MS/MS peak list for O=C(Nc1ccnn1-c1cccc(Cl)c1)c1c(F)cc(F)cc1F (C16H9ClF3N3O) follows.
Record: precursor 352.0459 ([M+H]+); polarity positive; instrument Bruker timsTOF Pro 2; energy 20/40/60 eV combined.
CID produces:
idx	m/e	int	label
1	81.014	3
2	131.011	14	C6H2F3+
3	159.006	100	C7H2F3O+
4	195.033	5
5	352.048	87	C16H10ClF3N3O+
